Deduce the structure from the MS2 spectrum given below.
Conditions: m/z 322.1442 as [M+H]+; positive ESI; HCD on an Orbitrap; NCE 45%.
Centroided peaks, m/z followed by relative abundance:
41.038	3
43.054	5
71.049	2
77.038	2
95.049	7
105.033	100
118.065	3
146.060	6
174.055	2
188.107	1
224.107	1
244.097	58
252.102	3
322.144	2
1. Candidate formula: C20H19NO3
2. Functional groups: amide, ketone, benzene ring, furan
3. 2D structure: Cc1c(C(=O)c2ccccc2)oc2cc(NC(=O)C(C)C)ccc12
